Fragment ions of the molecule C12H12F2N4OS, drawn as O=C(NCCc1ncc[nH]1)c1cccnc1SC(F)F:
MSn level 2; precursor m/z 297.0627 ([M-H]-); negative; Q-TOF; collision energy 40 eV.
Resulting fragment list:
# > 30 %
110.007 [C5H4NS-]; 110.073 [C5H8N3-]; 153.013 [C6H5N2OS-]; 247.066 [C11H11N4OS-]
# 5–30 %
135.002 [C6H3N2S-]; 136.051 [C6H6N3O-]
# ≤ 5 %
81.046 [C4H5N2-]
CCS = 163.3
